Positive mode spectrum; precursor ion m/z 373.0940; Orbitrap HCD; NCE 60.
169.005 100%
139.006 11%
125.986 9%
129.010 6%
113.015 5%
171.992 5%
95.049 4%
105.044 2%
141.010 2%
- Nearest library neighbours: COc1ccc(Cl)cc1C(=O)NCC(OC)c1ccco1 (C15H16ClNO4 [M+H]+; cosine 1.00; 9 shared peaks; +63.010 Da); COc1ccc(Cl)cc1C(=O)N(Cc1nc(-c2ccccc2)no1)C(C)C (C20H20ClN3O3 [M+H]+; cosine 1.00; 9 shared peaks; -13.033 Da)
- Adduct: [M+H]+
- Monoisotopic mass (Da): 372.0877
- Formulas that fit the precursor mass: C16H21Cl2F3O2 (-0.9 ppm), C18H17N2O5P (-2.1 ppm), C19H17ClN2O4 (-2.6 ppm), C10H19F3O11 (-3.3 ppm); 75 CHNOPSFCl formulas within 5 ppm
- From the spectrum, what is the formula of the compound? C19H17ClN2O4
- For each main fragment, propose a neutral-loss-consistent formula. 169.005 C8H6ClO2+, 129.010 C6H6ClO+, 125.986 C6H3ClO+, 113.015 C6H6Cl+, 95.049 C6H7O+
- Total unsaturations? 12
- Any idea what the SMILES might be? COc1cccc(-c2cc(CNC(=O)c3cc(Cl)ccc3OC)no2)c1
